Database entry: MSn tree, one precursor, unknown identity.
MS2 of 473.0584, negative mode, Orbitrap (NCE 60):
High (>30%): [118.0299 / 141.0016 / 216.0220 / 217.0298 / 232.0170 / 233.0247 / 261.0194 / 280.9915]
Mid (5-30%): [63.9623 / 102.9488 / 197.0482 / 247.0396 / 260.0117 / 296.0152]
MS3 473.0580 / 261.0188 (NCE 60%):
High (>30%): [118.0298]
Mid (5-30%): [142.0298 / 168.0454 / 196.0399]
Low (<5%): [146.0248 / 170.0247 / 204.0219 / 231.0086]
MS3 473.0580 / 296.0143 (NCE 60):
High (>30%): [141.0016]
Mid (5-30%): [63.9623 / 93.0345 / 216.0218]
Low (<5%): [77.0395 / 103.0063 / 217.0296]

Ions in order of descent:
C22H18ClN2O6S-, minus C9H7NO3 gives C13H11ClNO3S-
Which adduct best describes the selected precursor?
[M-H]-
Elemental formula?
C22H19ClN2O6S
Tentative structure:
C(=O)(CN(c1cc(Cl)ccc1OC)S(=O)(=O)c1ccccc1)Nc1ccc2c(c1)OCO2
